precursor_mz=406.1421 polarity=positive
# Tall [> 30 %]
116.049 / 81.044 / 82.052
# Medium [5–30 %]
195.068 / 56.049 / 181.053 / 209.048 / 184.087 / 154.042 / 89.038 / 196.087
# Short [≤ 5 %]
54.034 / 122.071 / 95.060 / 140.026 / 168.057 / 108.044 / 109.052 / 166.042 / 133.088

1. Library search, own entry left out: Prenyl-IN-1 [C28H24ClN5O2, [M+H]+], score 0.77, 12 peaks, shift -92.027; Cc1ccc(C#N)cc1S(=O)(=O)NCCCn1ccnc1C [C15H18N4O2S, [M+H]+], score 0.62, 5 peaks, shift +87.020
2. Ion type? [M+H]+
3. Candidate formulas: C17H20ClF4N5 (+1.2 ppm), C22H20ClN5O (-2.0 ppm), C18H29FNO2PS2 (-3.2 ppm), C17H22F3N3O3S (+3.5 ppm), C15H25ClN5O4P (+3.8 ppm); 77 CHNOPSFCl formulas within 5 ppm
4. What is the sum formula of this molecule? C22H20ClN5O
5. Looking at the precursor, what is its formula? C22H21ClN5O+
6. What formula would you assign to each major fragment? 209.048 C10H10ClN2O+; 195.068 C10H12ClN2+; 184.087 C11H10N3+; 181.053 C9H10ClN2+; 116.049 C8H6N+; 82.052 C4H6N2+; 81.044 C4H5N2+; 56.049 C3H6N+
7. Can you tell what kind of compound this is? Diazinanes / Piperazines
8. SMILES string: N#Cc1ccc(Cn2cncc2CN2CCN(c3cccc(Cl)c3)C(=O)C2)cc1
9. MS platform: Orbitrap ID-X
10. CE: NCE 60%
